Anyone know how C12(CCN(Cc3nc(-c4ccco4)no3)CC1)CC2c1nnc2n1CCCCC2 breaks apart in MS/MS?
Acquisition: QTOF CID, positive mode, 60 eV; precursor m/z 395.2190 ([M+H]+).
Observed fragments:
{107.0735, 18}(C7H9N+) {108.0812, 22}(C7H10N+) {122.0974, 84}(C8H12N+) {138.1033, 14}(C7H12N3+) {160.0878, 25}(C9H10N3+) {161.0953, 20} {164.1191, 21}(C9H14N3+) {173.0959, 12} {174.1033, 22}(C10H12N3+) {188.1190, 16}(C11H14N3+) {190.1345, 22}(C11H16N3+) {202.1349, 78}(C12H16N3+) {214.1347, 17}(C13H16N3+) {216.1505, 100}(C13H18N3+) {228.1504, 35}(C14H18N3+) {230.1658, 41}(C14H20N3+)
Collision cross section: 191.1
